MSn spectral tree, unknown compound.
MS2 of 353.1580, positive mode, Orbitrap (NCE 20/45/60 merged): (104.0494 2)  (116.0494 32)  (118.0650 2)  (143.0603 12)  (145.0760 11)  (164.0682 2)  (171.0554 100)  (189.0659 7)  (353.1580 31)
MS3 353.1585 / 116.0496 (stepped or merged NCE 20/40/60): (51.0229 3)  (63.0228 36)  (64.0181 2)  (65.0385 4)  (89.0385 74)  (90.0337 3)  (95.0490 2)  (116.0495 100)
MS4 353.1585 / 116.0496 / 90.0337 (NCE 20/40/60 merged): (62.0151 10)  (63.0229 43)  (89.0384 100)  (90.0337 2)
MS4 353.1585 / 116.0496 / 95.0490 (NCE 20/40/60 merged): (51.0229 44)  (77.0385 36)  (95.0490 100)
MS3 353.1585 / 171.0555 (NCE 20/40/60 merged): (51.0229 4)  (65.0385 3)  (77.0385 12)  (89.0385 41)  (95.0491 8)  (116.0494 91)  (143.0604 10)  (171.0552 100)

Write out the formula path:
C17H20F3N4O+, minus C7H13F3N2 gives C10H7N2O+
Selected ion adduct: [M+H]+
Best-fit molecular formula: C17H19F3N4O
Annotated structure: O=C(NCC1CCN(CC(F)(F)F)C1)c1cncn1-c1ccccc1
